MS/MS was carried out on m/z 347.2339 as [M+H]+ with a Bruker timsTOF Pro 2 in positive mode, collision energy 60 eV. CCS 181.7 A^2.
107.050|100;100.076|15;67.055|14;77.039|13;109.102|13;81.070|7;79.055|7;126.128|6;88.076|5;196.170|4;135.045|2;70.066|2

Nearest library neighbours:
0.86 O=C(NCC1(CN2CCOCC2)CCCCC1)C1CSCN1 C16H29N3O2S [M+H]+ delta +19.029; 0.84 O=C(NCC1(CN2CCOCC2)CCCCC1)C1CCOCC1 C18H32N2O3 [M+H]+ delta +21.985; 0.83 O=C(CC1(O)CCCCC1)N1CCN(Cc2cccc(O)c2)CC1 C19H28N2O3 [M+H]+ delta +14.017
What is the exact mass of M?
346.2256
Candidate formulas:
C18H35O4P (-1.9 ppm), C20H30N2O3 (+2.8 ppm), C10H28F2N8O3 (+4.0 ppm), C17H34N2O3S (-6.9 ppm), C13H27FN8O2 (+7.3 ppm); 20 CHNOPSFCl formulas within 10 ppm
Give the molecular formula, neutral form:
C20H30N2O3
Key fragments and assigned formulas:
109.102 C8H13+, 107.050 C7H7O+, 100.076 C5H10NO+, 77.039 C6H5+, 67.055 C5H7+
Single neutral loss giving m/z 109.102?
C12H18N2O3
Q: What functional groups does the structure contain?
amide, phenol, tertiary amine, benzene ring, morpholine
Canonical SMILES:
O=C(Cc1cccc(O)c1)NCC1(CN2CCOCC2)CCCCC1
